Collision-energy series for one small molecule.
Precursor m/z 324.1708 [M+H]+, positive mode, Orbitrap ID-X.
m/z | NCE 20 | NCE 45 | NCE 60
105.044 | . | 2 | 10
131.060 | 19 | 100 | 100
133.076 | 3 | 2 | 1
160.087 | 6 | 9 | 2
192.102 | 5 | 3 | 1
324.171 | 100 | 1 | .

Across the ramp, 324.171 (C19H22N3O2+) is the base peak at the low end and 131.060 (C8H7N2+) at the high end.
{"fragments": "131.060 C8H7N2+", "formula": "C19H21N3O2", "smiles": "COc1cc2c(cc1OC)CN(Cc1cn3ccccc3n1)CC2", "name": "2-({imidazo[1,2-a]pyridin-2-yl}methyl)-6,7-dimethoxy-1,2,3,4-tetrahydroisoquinoline"}
